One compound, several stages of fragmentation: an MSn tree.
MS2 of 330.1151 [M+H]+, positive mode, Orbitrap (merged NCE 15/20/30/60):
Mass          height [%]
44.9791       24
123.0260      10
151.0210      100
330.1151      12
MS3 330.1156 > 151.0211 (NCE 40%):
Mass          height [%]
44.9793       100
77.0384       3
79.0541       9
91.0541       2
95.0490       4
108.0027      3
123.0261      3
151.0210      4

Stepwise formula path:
C18H20NO3S+ -(C10H13NO2)-> C8H7OS+
Q: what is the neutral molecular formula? C18H19NO3S
Which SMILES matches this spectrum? CCC1(C)Oc2ccc(NC(=O)c3ccccc3SC)cc2O1
